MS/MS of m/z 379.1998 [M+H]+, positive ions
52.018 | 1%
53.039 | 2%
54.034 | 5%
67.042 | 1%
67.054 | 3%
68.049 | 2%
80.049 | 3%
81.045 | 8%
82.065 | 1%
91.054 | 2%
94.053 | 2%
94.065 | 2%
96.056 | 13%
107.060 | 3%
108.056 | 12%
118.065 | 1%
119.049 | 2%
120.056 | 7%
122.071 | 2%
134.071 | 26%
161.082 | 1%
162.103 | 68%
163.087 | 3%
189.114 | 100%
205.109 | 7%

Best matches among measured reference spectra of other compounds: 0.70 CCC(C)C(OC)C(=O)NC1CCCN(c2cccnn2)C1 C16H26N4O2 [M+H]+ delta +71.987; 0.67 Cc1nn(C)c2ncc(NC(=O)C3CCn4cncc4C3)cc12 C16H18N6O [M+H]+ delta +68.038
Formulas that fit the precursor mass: C19H22N8O (+2.3 ppm), C11H26F4N8S (-3.2 ppm), C20H30ClF3O (-3.2 ppm), C23H26N2O3 (-4.8 ppm); 31 CHNOPSFCl formulas within 5 ppm
Which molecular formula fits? C19H22N8O
Elemental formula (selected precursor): C19H23N8O+
Assigned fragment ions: 205.109 C10H13N4O+; 189.114 C10H13N4+; 162.103 C9H12N3+; 134.071 C7H8N3+; 120.056 C6H6N3+; 108.056 C5H6N3+; 96.056 C4H6N3+; 81.045 C4H5N2+
Suggested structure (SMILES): Cc1ccc(-c2nnn(CC(=O)NC3CCCN(c4cccnn4)C3)n2)cc1
Instrument: Orbitrap ID-X, MSn scans merged into one pseudo-MS2
Which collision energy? stepped or merged NCE 15/20/30/40/60
